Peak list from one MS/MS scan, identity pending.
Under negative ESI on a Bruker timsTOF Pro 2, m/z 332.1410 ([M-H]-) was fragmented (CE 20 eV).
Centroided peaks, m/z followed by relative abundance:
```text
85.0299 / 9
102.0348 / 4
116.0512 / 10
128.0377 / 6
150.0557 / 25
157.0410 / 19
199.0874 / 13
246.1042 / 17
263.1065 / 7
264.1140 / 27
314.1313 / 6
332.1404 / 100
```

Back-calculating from [M-H]-, 332.1410 + 1.0073 yields a neutral mass of 333.1483 Da.
Even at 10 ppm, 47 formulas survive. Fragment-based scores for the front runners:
C11H21FN7O2P +1.3 ppm, 95%
C20H19N3O2 +1.6 ppm, 100%
C15H20ClN7 +4.2 ppm, 89%
Formula C20H19N3O2 matches the most product ion signal (+1.6 ppm, 13 rings plus double bonds).
Product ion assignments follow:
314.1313 C20H16N3O-, loss of water (H2O)
264.1140 C16H14N3O-, loss of C4H4O
246.1042 C16H12N3-, loss of C4H6O2
199.0874 C12H11N2O-, loss of C8H7NO
157.0410 C9H5N2O-, loss of C11H13NO
128.0377 C8H4N2-, loss of C12H14NO2
116.0512 C8H6N-, loss of C12H12N2O2
102.0348 C7H4N-, loss of C13H14N2O2
The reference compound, CN(C(=O)C1CC1)c1ccccc1C(=O)NCc1ccc(C#N)cc1, has the formula C20H19N3O2.
